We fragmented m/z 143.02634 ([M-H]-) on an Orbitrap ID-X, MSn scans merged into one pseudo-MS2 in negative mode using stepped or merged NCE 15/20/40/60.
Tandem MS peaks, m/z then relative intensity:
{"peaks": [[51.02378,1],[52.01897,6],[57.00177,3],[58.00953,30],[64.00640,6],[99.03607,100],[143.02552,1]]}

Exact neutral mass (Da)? 144.0335. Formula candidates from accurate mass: C5H5FN2O2 (+0.8 ppm), C6H9O2P (-2.8 ppm), C7H9ClO (-4.0 ppm). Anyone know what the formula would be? C5H5FN2O2. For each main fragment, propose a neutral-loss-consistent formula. 99.03607 C4H4FN2-, 64.00640 C3N2-. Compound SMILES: Cc1[nH]nc(C(=O)O)c1F.
